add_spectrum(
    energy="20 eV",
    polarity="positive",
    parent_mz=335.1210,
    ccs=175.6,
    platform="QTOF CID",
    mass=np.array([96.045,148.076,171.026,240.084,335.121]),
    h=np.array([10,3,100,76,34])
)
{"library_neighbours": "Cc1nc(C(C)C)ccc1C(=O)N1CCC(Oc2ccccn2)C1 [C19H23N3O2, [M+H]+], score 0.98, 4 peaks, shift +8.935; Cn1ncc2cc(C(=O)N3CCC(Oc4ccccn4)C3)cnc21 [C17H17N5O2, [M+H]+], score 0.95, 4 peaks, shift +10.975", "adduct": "[M+H]+", "formula": "C17H16F2N2O3", "precursor_ion": "C17H17F2N2O3+", "smiles": "c1ccnc(OC2CCN(C(=O)c3ccc(OC(F)F)cc3)C2)c1"}
